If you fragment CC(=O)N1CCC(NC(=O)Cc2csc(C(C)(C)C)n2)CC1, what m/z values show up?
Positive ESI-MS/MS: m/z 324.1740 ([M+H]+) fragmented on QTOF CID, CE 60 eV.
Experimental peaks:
high: 84.0818 [C5H10N+] / 98.0068 [C4H4NS+] / 154.0692 [C8H12NS+]
mid: 70.9964 / 112.0224 / 126.0921 [C7H12NO+] / 167.0406 [C8H9NOS+] / 182.0642 [C9H12NOS+]
low: 126.0018 [C5H4NOS+] / 152.0165 [C7H6NOS+] / 166.0324 [C8H8NOS+]
